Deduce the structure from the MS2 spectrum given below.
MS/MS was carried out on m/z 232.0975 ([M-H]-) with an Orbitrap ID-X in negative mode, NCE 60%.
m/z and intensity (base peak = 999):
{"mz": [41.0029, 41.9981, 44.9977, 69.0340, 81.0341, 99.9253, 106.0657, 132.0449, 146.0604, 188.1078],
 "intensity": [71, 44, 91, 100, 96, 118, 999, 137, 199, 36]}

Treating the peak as [M-H]- leaves a neutral of 232.0975 + 1.0073 = 233.1048 Da.
7 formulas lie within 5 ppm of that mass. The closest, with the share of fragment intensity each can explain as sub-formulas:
C13H15NO3 -1.8 ppm, 94%
C7H16N5O2P +2.6 ppm, 92%
C6H12FN7O2 +4.8 ppm, 92%
Rather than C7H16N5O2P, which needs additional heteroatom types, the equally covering C13H15NO3 is selected (-1.8 ppm, RDBE 7).
Breaking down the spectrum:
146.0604 C9H8NO-, loss of C4H6O2
132.0449 C8H6NO-, loss of C5H8O2
106.0657 C7H8N-, loss of C6H6O3
81.0341 C5H5O-, loss of C8H9NO2
69.0340 C4H5O-, loss of C9H9NO2
44.9977 CHO2-, loss of C12H13NO
41.0029 C2HO-, loss of C11H13NO2
Fragments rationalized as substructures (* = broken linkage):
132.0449 *C(=O)N(*)c1ccccc1C
106.0657 *N(*)c1ccccc1C
This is 1-(2-methylphenyl)-6-oxopiperidine-3-carboxylic acid (C13H15NO3): Cc1ccccc1N1CC(C(=O)O)CCC1=O
